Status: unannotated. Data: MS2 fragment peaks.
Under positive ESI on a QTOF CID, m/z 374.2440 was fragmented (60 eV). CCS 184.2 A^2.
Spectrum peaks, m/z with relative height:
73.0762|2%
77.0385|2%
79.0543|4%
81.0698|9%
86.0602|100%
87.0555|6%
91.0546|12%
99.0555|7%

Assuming [M+H]+, subtracting the adduct gives 374.2440 - 1.0073 = 373.2367 Da for the neutral.
Mass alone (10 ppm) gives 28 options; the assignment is C21H31N3O3, error +0.5 ppm, RDBE 8.
Working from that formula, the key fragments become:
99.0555 C4H7N2O+, loss of C17H25NO2
91.0546 C7H7+, loss of C14H25N3O3; benzyl/tropylium
87.0555 C3H7N2O+, loss of C18H25NO2
86.0602 C4H8NO+, loss of C17H24N2O2
81.0698 C6H9+, loss of C15H23N3O3
Final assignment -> 7-acetyl-N-(3-phenylpropyl)-3-oxa-7,10-diazaspiro[5.6]dodecane-10-carboxamide, C21H31N3O3, CC(=O)N1CCN(C(=O)NCCCc2ccccc2)CCC12CCOCC2
